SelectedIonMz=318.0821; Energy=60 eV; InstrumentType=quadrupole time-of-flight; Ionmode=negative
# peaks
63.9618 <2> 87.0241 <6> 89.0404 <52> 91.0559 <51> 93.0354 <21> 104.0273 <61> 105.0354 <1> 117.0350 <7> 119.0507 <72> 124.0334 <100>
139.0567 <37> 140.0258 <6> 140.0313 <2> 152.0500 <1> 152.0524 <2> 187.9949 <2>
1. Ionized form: [M-H]-
2. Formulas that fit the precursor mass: C9H14F5N5S (+1.2 ppm), C13H18FNO5S (+1.3 ppm), C15H20Cl2FNO (-3.8 ppm), C10H17ClF3N3O3 (-5.3 ppm); 56 CHNOPSFCl formulas within 10 ppm
3. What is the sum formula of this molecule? C13H18FNO5S
4. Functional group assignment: carboxylic acid; methoxy; sulfonamide; benzene ring; aryl fluoride
5. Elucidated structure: CCCN(CC(=O)O)S(=O)(=O)c1ccc(OC)c(F)c1C
